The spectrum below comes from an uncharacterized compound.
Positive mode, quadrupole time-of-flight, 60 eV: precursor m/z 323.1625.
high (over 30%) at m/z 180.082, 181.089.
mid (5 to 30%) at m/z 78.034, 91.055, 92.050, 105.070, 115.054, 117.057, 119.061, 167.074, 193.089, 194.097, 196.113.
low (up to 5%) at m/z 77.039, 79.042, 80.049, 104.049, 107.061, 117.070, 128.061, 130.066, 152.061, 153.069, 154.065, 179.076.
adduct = [M+H]+
formula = C17H18N6O
smiles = Cc1ccc(CC(NC(=O)Cn2cnnn2)c2ccccn2)cc1
